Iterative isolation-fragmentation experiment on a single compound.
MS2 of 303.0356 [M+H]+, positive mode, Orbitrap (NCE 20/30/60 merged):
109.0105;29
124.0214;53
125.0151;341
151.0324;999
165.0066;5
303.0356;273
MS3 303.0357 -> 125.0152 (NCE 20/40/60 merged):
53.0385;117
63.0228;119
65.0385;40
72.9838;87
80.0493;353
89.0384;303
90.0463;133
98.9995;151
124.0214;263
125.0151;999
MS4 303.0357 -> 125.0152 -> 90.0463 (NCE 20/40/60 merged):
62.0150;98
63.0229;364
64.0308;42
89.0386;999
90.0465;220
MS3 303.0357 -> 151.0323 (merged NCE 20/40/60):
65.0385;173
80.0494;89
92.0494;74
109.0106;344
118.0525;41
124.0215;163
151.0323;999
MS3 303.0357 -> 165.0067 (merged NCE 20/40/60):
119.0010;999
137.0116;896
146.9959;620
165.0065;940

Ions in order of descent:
C15H12ClN2OS+ -(C8H6N2OS)-> C7H6Cl+ -(Cl)-> C7H6+
C15H12ClN2OS+ -(C8H5ClO)-> C7H7N2S+
Provide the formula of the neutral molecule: C15H11ClN2OS. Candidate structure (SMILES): O=C(Cc1ccccc1Cl)Nc1nc2ccccc2s1.
